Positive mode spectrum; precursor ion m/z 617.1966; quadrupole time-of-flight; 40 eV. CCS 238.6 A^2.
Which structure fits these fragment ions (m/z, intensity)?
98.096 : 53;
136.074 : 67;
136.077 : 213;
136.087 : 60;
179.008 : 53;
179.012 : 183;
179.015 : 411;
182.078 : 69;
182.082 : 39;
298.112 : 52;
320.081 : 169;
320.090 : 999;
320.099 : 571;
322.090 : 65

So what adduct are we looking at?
[2M+Na]+
Best-fit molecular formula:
C14H19NO4S
What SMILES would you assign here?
c1cc(CC(=O)N(CC(=O)O)C2CCOCC2)sc1C
